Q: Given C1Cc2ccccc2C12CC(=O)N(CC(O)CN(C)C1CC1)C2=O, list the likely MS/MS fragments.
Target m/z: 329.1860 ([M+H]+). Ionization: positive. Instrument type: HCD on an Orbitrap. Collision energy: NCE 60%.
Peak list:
42.0337 (int. 9);
56.0492 (int. 15);
70.0648 (int. 59);
74.0596 (int. 14);
79.0538 (int. 14);
82.0648 (int. 11);
94.0647 (int. 7);
95.0726 (int. 10);
110.0960 (int. 43);
115.0536 (int. 7);
128.0620 (int. 8);
129.0695 (int. 100);
131.0851 (int. 18);
143.0851 (int. 15);
157.0643 (int. 33);
230.1173 (int. 11)
